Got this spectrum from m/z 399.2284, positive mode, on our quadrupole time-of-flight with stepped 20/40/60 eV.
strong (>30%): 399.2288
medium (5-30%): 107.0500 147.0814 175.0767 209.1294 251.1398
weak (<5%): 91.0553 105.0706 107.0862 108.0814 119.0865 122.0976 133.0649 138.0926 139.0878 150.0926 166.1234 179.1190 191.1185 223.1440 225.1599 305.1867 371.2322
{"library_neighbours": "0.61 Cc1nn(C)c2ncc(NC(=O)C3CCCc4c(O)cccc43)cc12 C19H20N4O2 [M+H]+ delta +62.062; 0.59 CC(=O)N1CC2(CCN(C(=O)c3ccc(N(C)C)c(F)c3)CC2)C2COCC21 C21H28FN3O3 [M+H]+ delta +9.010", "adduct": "[M+H]+", "neutral_mass": "398.2206", "candidate_formulas": "C23H30N2O4 (+1.4 ppm), C17H31N6O3P (+4.0 ppm), C21H27FN6O (-4.8 ppm), C17H39N2O2PS2 (+5.2 ppm), C19H40ClO2PS (+9.1 ppm); 68 CHNOPSFCl formulas within 10 ppm", "formula": "C23H30N2O4", "precursor_ion": "C23H31N2O4+", "fragments": "251.1398 C13H19N2O3+; 209.1294 C11H17N2O2+; 175.0767 C11H11O2+; 147.0814 C10H11O+; 107.0500 C7H7O+", "groups": "amide, phenol, benzene ring, piperidine, pyrrolidine", "smiles": "CC(=O)N1CC2(CCN(C(=O)C3(Cc4ccc(O)cc4)CC3)CC2)C2COCC21"}
